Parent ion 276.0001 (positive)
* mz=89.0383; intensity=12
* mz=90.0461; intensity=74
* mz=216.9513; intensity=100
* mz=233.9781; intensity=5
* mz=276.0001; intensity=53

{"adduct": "[M+H]+", "formula": "C8H10IN3", "precursor_ion": "C8H11IN3+", "smiles": "NC(N)=NCc1cccc(I)c1", "name": "Iobenguane", "instrument": "Orbitrap ID-X", "collision_energy": "merged NCE 20/30/45/60"}
